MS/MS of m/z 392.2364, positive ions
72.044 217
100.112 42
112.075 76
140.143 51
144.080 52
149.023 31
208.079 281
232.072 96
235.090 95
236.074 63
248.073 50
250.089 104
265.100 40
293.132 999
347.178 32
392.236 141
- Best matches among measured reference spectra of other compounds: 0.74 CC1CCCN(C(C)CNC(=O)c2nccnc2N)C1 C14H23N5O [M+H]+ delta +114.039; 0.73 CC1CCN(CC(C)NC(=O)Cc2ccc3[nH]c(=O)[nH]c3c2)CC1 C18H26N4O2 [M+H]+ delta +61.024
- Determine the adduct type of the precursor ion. [M+H]+
- Neutral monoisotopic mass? 391.2293
- what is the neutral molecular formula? C21H33N3O2S
- Main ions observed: 293.132 C15H21N2O2S+, 208.079 C11H14NOS+, 72.044 C3H6NO+
- Structure, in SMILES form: CC1CCN(CCCNC(=O)C2CCc3sc(C(=O)N(C)C)cc3C2)CC1
- Substance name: N2,N2-DIMETHYL-N5-[3-(4-METHYLPIPERIDIN-1-YL)PROPYL]-4,5,6,7-TETRAHYDRO-1-BENZOTHIOPHENE-2,5-DICARBOXAMIDE
- MS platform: Orbitrap ID-X
- CE: NCE 45
